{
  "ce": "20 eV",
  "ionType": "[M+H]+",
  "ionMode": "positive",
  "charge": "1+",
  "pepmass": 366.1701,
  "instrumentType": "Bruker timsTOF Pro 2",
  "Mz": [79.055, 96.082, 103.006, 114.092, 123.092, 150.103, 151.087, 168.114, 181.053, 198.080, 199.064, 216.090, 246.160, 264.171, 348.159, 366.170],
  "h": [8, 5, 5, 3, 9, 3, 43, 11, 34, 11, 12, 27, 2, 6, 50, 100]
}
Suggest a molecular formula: C17H24ClN5O2. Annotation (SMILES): CC(C)n1ccc(CC(=O)NC2CC(Cn3cc(Cl)cn3)CC2O)n1.
